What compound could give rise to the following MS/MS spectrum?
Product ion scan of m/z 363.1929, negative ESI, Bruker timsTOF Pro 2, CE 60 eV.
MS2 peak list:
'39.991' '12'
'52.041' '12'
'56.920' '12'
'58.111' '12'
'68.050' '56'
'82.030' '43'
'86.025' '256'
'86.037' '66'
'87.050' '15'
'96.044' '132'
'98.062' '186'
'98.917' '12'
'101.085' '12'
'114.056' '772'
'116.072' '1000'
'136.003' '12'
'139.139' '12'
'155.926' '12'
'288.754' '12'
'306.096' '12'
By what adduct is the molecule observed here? [M+HCOO]-
What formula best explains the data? C18H26N2O3
Functional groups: alcohol, urea, benzene ring, pyrrolidine
Annotated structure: O=C(NC1CCCC(c2ccccc2)C1)N1CC(O)CC1CO
What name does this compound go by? (2S,4S)-4-hydroxy-2-(hydroxymethyl)-N-(3-phenylcyclohexyl)pyrrolidine-1-carboxamide
